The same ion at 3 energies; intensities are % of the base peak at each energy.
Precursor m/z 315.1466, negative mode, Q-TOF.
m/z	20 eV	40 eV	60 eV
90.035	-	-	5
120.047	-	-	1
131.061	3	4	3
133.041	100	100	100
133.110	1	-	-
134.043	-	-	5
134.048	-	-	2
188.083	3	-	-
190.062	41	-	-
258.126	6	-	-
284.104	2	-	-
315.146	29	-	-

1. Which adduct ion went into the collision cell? [M-H]-
2. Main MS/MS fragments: 190.062 C9H8N3O2-; 133.041 C7H5N2O-
3. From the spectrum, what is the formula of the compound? C16H20N4O3
4. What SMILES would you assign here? CCC(C)c1cc(C(=O)Nc2cccc(NC(=O)NC)c2)on1
